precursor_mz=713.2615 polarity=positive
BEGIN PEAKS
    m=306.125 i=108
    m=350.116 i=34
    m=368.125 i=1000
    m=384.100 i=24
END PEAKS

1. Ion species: [2M+Na]+
2. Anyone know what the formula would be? C14H23N3O5S
3. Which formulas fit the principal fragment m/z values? 368.125 C14H23N3NaO5S+
4. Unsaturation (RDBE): 5
5. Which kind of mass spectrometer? Bruker timsTOF Pro 2
6. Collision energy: stepped 20/40/60 eV
7. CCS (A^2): 259.1
